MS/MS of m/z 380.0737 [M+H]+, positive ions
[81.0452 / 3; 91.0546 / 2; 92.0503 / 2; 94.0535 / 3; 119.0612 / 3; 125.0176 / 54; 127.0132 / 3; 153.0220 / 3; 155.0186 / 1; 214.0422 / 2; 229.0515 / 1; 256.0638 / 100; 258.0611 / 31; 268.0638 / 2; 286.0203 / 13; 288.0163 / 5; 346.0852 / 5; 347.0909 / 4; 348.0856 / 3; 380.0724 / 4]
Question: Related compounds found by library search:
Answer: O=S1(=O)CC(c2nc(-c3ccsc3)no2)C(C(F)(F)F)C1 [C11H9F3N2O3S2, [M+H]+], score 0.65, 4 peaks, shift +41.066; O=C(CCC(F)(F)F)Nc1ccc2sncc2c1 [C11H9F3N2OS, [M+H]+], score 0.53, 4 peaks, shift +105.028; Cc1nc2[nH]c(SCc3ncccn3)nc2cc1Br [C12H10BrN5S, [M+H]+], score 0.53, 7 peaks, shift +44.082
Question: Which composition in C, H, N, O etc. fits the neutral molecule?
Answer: C19H14ClN5S
Question: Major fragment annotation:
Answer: 286.0203 C14H9ClN3S+, 256.0638 C14H11ClN3+, 125.0176 C5H5N2S+
Question: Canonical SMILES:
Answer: Clc1ccc(-c2nnc(SCc3ncccn3)n2-c2ccccc2)cc1
Question: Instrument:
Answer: Bruker timsTOF Pro 2
Question: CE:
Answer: 40 eV
Question: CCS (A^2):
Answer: 187.6
